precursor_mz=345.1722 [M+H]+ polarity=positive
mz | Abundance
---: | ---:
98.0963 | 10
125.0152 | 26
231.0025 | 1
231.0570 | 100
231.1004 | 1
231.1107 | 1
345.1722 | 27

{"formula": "C20H25ClN2O", "diagnostic_ions": "125.0152 = chlorobenzyl", "groups": "secondary amine, benzene ring, piperidine, aryl chloride", "name": "1-{4-[(2-chlorobenzyl)oxy]phenyl}-N-(piperidin-4-ylmethyl)methanamine", "smiles": "Clc1ccccc1COc1ccc(CNCC2CCNCC2)cc1", "instrument": "Orbitrap ID-X", "collision_energy": "NCE 15"}
